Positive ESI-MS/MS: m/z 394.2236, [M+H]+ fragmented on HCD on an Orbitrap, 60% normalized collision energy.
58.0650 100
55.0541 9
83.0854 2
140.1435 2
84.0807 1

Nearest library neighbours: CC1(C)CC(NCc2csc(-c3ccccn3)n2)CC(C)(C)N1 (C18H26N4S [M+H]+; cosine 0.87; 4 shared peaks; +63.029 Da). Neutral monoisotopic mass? 393.2165. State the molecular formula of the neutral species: C22H27N5O2. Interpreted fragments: 58.0650 C3H8N+; 55.0541 C4H7+. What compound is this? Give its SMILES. CC1(C)CC(Oc2ccc(-c3ccc(-c4cn[nH]c4)cc3O)nn2)CC(C)(C)N1. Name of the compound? Branaplam.
